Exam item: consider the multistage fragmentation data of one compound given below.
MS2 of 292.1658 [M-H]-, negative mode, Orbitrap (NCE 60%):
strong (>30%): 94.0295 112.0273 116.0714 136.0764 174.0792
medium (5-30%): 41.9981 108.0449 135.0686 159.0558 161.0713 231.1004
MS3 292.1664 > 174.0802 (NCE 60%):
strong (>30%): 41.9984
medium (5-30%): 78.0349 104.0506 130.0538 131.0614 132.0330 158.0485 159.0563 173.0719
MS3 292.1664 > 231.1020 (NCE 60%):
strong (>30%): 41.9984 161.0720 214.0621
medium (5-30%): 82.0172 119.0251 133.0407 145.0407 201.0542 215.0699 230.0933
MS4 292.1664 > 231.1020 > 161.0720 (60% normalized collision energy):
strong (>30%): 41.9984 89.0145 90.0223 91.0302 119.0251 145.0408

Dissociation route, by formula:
C15H22N3O3- -(C5H12NO2)-> C10H10N2O-
1. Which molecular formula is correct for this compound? C15H23N3O3
2. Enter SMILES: CNC(=O)C(NC(=O)c1ccc(C(C)C)[nH]c1=O)C(C)C
3. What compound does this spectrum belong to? (2S)-N,3-dimethyl-2-{[2-oxo-6-(propan-2-yl)-1,2-dihydropyridin-3-yl]formamido}butanamide
